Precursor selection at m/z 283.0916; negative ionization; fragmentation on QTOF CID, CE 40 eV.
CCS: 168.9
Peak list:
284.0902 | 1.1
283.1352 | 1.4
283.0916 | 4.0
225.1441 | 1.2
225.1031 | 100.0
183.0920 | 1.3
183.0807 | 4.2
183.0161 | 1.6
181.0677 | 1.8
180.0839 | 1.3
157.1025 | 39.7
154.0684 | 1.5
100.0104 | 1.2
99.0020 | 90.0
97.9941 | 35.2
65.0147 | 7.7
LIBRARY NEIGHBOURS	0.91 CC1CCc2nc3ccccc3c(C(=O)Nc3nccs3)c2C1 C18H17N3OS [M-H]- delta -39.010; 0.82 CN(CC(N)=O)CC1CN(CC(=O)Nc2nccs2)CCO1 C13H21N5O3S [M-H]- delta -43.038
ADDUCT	[M-H]-
NEUTRAL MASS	284.0983
CANDIDATE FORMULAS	C16H16N2OS (+1.9 ppm), C10H18F2N2O3S (-6.1 ppm), C13H20N2OS2 (-10.0 ppm); 34 CHNOPSFCl formulas within 10 ppm
FORMULA	C16H16N2OS
FRAGMENTS	183.0807 C13H11O-, 157.1025 C12H13-, 99.0020 C3H3N2S-, 97.9941 C3H2N2S-
GROUPS	amide; benzene ring; thiazole
SMILES	O=C(Nc1nccs1)C1CC12CCCc1ccccc12
